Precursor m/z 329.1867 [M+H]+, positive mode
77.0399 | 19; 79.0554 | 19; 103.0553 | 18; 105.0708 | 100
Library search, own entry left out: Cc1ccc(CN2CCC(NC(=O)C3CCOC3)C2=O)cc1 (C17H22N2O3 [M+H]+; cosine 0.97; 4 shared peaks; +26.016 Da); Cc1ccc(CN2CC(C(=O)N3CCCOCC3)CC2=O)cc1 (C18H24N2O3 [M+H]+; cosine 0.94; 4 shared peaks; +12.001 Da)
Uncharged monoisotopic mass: 328.1787
State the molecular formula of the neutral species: C19H24N2O3
Which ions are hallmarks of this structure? 77.0399 = phenyl
Functional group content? amide, alcohol, benzene ring
Structure, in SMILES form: Cc1ccc(CN(CCO)C(=O)c2coc(C3CCCC3)n2)cc1
Which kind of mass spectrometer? Bruker timsTOF Pro 2
Which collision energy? 60 eV
Collision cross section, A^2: 183.8
